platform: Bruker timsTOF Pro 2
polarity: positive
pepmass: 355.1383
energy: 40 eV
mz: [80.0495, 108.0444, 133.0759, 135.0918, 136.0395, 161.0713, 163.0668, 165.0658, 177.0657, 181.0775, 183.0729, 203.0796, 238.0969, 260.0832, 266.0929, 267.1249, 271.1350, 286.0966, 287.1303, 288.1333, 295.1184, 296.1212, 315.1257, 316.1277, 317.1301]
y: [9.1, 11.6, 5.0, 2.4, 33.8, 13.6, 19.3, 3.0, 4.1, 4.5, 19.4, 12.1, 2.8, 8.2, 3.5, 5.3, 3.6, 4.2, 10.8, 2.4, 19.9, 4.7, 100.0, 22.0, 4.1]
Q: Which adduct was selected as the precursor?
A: [M+H]+
Q: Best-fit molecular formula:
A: C16H17F3N4O2
Q: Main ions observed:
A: 315.1257 C16H16FN4O2+, 295.1184 C16H15N4O2+, 183.0729 C9H9F2N2+, 163.0668 C9H8FN2+, 136.0395 C7H6NO2+
Q: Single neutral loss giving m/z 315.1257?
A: F2H2
Q: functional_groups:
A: amide, pyridine, imidazole, trifluoromethyl
Q: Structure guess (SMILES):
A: Cn1ccc(C(=O)NCC2CCc3nc(C(F)(F)F)cn3C2)cc1=O
